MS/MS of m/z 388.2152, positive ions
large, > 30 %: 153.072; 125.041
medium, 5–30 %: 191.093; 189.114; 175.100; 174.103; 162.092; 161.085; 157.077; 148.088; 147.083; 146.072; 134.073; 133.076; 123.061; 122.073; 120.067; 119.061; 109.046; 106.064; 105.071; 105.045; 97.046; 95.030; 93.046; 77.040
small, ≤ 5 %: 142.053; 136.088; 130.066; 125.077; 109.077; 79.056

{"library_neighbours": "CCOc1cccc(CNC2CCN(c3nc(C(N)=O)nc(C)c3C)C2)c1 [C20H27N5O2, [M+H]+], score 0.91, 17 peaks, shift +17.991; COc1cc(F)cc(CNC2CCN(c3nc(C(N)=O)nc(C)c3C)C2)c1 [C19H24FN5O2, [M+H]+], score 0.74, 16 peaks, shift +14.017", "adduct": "[M+H]+", "candidate_formulas": "C15H29F4N5S (-0.1 ppm), C20H26FN5O2 (+2.2 ppm), C20H34FNOS2 (+3.5 ppm), C17H27F6N3 (-7.7 ppm), C11H30ClN9O4 (-7.8 ppm); 56 CHNOPSFCl formulas within 10 ppm", "formula": "C20H26FN5O2", "diagnostic_ions": "109.046 = fluorobenzyl", "rdbe": "10", "smiles": "C(C)Oc1cc(F)cc(CNC2CCN(c3nc(C(N)=O)nc(C)c3C)C2)c1", "instrument": "Bruker timsTOF Pro 2", "collision_energy": "60 eV", "ccs": "196.1"}
